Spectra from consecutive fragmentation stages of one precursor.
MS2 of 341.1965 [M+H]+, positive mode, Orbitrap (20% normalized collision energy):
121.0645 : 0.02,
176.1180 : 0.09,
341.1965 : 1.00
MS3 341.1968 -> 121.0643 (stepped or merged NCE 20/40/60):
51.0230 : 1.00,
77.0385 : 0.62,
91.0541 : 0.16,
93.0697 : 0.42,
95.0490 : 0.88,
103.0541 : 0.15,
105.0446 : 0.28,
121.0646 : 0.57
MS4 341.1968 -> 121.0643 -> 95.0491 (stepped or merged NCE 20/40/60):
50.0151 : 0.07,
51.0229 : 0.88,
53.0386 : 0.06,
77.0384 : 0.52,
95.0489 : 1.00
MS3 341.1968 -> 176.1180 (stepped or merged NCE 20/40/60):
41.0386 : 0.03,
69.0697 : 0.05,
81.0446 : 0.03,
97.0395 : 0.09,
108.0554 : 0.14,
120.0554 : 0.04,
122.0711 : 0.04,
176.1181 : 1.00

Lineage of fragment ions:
C19H25N4O2+ -(C11H16N4O)-> C8H9O+ -(C2H2)-> C6H7O+
C19H25N4O2+ -(C9H11NO2)-> C10H14N3+
{"formula": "C19H24N4O2", "smiles": "C1CN(c2cnccn2)CCC1CNC(=O)C(C)Oc1ccccc1"}
